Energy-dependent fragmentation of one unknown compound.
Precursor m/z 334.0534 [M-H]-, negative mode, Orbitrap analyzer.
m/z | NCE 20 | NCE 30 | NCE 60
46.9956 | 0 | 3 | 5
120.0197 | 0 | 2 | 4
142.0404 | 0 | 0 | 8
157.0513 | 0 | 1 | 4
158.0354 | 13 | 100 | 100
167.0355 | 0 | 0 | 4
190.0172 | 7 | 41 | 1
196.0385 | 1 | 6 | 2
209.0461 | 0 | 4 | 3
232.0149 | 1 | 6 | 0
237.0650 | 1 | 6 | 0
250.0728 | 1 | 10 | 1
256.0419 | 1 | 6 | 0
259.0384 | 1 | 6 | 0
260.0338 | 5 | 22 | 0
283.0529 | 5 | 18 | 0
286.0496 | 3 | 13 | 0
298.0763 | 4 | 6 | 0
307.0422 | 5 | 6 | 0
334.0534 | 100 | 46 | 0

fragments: 286.0496 C13H9ClN5O-, 283.0529 C13H9N5OS-, 260.0338 C11H7ClN5O-
formula: C14H14ClN5OS
smiles: CSCCNc1cnn(-c2nc3ccccc3[nH]2)c(=O)c1Cl
